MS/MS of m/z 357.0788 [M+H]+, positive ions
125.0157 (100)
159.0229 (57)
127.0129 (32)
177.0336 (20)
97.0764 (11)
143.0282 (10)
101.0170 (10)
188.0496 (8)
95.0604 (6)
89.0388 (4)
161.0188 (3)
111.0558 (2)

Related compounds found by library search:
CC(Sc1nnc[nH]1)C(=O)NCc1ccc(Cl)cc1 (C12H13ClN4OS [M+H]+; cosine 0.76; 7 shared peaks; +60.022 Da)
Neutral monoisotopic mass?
356.0710
Molecular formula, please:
C14H17ClN4O3S
Which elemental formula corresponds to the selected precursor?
C14H18ClN4O3S+
Which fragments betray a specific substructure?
125.0157 = chlorobenzyl
Annotation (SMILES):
Cc1nc(S(=O)(=O)NCC(=O)NCc2ccc(Cl)cc2)cn1C
Instrument:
Bruker timsTOF Pro 2
Which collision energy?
40 eV
CCS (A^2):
179.6
